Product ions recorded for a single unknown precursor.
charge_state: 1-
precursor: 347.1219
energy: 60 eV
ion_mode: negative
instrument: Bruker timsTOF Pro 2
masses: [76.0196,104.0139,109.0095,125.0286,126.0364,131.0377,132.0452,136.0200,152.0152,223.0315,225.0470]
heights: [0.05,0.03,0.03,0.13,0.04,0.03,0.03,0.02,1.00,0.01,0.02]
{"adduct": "[M-H]-", "neutral_mass": "348.1285", "precursor_ion": "C18H17F2N2O3-", "fragments": "152.0152 C7H3FNO2-, 131.0377 C8H5NO-, 126.0364 C6H5FNO-, 125.0286 C6H4FNO-, 104.0139 C6H2NO-", "formula": "C18H18F2N2O3", "rdbe": "10", "groups": "amide; benzene ring; aryl fluoride", "smiles": "CC(=O)Nc1cc(C(=O)Nc2cc(F)ccc2OC(C)C)ccc1F"}
